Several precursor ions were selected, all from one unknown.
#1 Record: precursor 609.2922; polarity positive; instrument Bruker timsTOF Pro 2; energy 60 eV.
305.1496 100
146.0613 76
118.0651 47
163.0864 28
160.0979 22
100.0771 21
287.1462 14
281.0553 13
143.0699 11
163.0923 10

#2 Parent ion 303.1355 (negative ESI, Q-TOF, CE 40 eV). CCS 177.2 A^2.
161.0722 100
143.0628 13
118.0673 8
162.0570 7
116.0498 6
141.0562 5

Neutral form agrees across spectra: 304.1425 from 609.2922 as [2M+H]+; 304.1428 from 303.1355 as [M-H]-.
- What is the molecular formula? C16H20N2O4
- What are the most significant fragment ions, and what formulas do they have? from the [2M+H]+ precursor, 163.0864 C9H11N2O+; 160.0979 C7H14NO3+; 146.0613 C9H8NO+; 118.0651 C8H8N+; 100.0771 C5H10NO+
- Structure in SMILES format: O=C(O)CC1(NC(=O)C2CC2c2cccnc2)CCCOC1
